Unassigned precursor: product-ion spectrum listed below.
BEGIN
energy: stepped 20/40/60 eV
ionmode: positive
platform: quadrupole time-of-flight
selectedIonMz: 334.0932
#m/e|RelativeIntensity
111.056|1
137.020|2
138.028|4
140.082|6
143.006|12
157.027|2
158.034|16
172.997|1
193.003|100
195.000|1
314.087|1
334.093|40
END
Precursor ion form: [M+H]+
Exact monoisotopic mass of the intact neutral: 333.0856
Looking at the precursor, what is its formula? C14H16ClF3N3O+
Assign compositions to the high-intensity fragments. 193.003 C8H5ClF3+; 143.006 C7H5ClF+; 140.082 C6H10N3O+
Formula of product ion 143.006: C7H5ClF+
Which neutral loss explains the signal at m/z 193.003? C6H11N3O
Molecular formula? C14H15ClF3N3O
Unsaturation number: 7
Functional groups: tertiary amine; urea; benzene ring; piperazine; trifluoromethyl; aryl chloride
Common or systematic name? 7-{[4-chloro-3-(trifluoromethyl)phenyl]methyl}-octahydroimidazo[1,5-a]pyrazin-3-one
Enter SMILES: O=C1NCC2CN(Cc3ccc(Cl)c(C(F)(F)F)c3)CCN12
